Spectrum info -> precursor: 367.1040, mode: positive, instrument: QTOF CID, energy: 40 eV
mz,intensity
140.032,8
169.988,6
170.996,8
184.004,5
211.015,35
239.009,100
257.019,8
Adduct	[M+H]+
Formula	C16H16F2N4O2S
Smiles	CCN(C(=O)c1csc(Nc2cc(F)cc(F)c2)n1)C1CCNC1=O
